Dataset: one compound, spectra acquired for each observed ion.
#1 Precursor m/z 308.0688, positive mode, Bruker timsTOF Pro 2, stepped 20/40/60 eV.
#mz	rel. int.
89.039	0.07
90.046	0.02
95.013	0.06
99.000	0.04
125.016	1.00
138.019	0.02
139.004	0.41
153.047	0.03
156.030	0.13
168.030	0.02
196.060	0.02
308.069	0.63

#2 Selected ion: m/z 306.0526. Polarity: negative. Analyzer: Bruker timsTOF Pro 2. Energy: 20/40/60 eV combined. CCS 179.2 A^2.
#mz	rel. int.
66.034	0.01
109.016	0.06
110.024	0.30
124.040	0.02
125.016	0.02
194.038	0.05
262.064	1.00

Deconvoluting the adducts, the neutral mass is 307.0615 from 308.0688 as [M+H]+; 307.0599 from 306.0526 as [M-H]-.
formula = C15H14ClNO4
fragments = from the [M-H]- precursor, 262.064 C14H13ClNO2-, 194.038 C10H9ClNO-, 110.024 C5H4NO2-, 109.016 C5H3NO2-
smiles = O=C(O)c1ccc(C(=O)NCCCc2ccccc2Cl)o1
